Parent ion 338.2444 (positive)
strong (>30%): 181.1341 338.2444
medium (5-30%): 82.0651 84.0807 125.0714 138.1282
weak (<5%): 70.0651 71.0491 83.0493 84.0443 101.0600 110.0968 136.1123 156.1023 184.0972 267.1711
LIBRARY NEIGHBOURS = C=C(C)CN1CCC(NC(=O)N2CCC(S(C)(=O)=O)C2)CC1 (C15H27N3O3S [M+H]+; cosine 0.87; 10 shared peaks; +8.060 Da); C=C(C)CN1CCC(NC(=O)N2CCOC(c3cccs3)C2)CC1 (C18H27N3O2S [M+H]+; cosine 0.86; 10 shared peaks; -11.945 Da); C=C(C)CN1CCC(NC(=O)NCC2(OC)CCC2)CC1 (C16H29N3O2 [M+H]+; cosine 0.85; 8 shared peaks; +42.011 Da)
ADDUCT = [M+H]+
NEUTRAL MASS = 337.2365
CANDIDATE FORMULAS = C18H31N3O3 (+1.7 ppm), C16H36NO4P (-3.2 ppm), C11H28FN9O2 (+6.3 ppm), C18H34ClF2N (+6.9 ppm); 16 CHNOPSFCl formulas within 10 ppm
FORMULA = C18H31N3O3
FRAGMENTS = 181.1341 C10H17N2O+, 138.1282 C9H16N+, 136.1123 C9H14N+, 125.0714 C6H9N2O+, 101.0600 C5H9O2+, 84.0807 C5H10N+, 82.0651 C5H8N+
NAME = 7-methyl-N-[1-(2-methylprop-2-en-1-yl)piperidin-4-yl]-2,6-dioxa-9-azaspiro[4.5]decane-9-carboxamide
SMILES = C=C(C)CN1CCC(NC(=O)N2CC(C)OC3(CCOC3)C2)CC1
INSTRUMENT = Bruker timsTOF Pro 2
COLLISION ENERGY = stepped 20/40/60 eV
CCS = 184.7
